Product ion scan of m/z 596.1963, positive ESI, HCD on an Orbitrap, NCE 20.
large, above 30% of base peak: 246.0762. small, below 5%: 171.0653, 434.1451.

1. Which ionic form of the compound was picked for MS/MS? [M+H]+
2. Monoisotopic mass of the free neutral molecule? 595.1901
3. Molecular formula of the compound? C27H33NO14
4. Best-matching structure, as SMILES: COc1c2ccoc2nc2c(OC)c(OC3OC(C)C(O)C(OC4OC(CO)C(O)C(O)C4O)C3OC(C)=O)ccc12
5. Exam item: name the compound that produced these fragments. Haplosidine
6. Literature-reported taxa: Haplophyllum acutifolium
